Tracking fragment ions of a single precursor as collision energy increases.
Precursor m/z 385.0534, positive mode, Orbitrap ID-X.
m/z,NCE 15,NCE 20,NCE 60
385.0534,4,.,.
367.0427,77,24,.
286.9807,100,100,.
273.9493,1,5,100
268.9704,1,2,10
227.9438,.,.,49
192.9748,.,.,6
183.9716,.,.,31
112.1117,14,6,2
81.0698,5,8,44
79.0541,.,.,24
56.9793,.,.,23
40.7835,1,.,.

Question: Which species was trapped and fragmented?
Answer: [M+H]+
Question: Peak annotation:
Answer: 367.0427 C17H17Cl2N2OS+; 286.9807 C11H9Cl2N2OS+; 227.9438 C9H4Cl2NS+; 112.1117 C7H14N+; 81.0698 C6H9+; 79.0541 C6H7+
Question: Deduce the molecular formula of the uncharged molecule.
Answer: C17H18Cl2N2O2S
Question: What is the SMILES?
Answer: CN(CC1(O)CCCC1)C(=O)c1csc(-c2ccc(Cl)cc2Cl)n1
